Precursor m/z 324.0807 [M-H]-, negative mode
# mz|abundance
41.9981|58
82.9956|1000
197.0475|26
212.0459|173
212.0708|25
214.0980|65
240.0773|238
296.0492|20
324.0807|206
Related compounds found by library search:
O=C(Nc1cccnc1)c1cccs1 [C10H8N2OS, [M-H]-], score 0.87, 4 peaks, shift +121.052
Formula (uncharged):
C17H15N3O2S
What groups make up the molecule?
amide; benzene ring; thiophene
SMILES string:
CCOc1ccc(-c2cccc(NC(=O)c3cccs3)c2)nn1
Instrument:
Orbitrap ID-X
Energy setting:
NCE 30%
